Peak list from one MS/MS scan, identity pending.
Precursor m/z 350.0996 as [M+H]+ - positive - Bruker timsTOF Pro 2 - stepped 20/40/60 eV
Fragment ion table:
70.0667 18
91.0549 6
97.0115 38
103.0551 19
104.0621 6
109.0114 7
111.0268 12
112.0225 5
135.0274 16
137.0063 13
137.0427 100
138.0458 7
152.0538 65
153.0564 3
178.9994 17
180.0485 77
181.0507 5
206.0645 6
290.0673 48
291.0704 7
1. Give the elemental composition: C16H19N3O2S2
2. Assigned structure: c1ccc(C(CC(=O)N2CCCC2c2cccs2)NC(N)=O)s1
